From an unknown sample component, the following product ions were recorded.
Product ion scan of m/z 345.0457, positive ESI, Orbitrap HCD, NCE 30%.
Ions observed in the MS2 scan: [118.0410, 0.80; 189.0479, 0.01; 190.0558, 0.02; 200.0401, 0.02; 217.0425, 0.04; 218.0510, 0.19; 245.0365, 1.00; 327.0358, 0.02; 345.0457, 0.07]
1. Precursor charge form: [M+H]+
2. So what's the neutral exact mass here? 344.0386
3. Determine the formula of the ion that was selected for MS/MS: C17H14ClN2O2S+
4. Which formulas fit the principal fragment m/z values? 245.0365 C14H10ClO2+; 218.0510 C11H10N2OS+; 217.0425 C11H9N2OS+
5. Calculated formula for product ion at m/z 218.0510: C11H10N2OS+
6. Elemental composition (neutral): C17H13ClN2O2S
7. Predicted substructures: amide; benzene ring; thiazole; aryl chloride
8. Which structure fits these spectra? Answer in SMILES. N(C(=O)c1ccc(COc2ccc(Cl)cc2)cc1)c1nccs1
